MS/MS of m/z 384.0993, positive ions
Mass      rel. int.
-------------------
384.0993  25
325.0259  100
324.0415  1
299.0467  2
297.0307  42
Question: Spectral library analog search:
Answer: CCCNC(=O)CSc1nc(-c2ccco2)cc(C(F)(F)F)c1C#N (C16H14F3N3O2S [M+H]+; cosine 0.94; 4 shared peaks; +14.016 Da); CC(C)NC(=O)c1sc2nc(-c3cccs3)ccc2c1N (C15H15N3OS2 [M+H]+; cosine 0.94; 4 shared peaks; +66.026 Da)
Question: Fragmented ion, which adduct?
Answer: [M+H]+
Question: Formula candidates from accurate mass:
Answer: C25H12F3N (-0.4 ppm), C17H16F3N3O2S (+1.3 ppm), C13H20Cl2FN5O3 (-1.8 ppm), C10H20ClF2N3O8 (+3.5 ppm), C27H13NO2 (-6.8 ppm); 153 CHNOPSFCl formulas within 10 ppm
Question: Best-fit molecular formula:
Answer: C17H16F3N3O2S
Question: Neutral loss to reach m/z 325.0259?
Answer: C3H9N
Question: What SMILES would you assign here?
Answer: CCCNC(=O)CSc1nc(-c2ccc(C)o2)cc(C(F)(F)F)c1C#N
Question: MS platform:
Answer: Bruker timsTOF Pro 2
Question: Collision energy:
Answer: 20 eV
Question: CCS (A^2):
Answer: 187.6
